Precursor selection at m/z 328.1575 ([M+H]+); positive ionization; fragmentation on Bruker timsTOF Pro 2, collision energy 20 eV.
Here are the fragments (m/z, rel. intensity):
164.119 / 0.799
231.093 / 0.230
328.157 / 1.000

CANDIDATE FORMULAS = C17H18FN5O (+2.1 ppm), C13H26FNO5S (-4.1 ppm), C17H21N5S (-4.7 ppm), C12H21N7O2S (+7.6 ppm); 35 CHNOPSFCl formulas within 10 ppm
FORMULA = C17H18FN5O
FRAGMENTS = 231.093 C13H12FN2O+, 164.119 C9H14N3+
GROUPS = amide; nitrile; benzene ring; piperidine; pyrazole; aryl fluoride
SMILES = c1c(C(=O)NC2CCCN(c3cnn(C)c3)C2)ccc(F)c1C#N
